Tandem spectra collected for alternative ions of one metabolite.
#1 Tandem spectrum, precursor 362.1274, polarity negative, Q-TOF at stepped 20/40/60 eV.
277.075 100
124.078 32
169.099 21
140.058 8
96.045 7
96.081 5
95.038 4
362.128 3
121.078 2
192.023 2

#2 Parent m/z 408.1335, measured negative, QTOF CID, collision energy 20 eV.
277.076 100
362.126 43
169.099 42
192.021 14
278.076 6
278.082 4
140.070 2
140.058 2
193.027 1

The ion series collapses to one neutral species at 363.1347 from 362.1274 as [M-H]-, 363.1353 from 408.1335 as [M+HCOO]-.
FORMULA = C18H22ClN3O3
FRAGMENTS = from the [M-H]- precursor, 277.075 C14H14ClN2O2-, 169.099 C8H13N2O2-, 124.078 C7H10NO-, 96.045 C5H6NO-
SMILES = CCN(CC(=O)NC(C)C)C(=O)c1c(-c2ccccc2Cl)noc1C
